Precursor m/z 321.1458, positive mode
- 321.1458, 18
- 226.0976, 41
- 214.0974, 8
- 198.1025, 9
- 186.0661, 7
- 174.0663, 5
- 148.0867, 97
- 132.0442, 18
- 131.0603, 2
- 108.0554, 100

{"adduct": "[M+H]+", "neutral_mass": "320.1386", "candidate_formulas": "C17H16N6O (-0.1 ppm), C15H25ClO5 (-1.6 ppm), C10H22F2N2O7 (-3.1 ppm); 24 CHNOPSFCl formulas within 5 ppm", "formula": "C17H16N6O", "rdbe": "13", "smiles": "O=c1ccc(-c2ccncc2)nn1CC1CN(c2ncccn2)C1", "instrument": "Orbitrap ID-X", "collision_energy": "NCE 45%"}
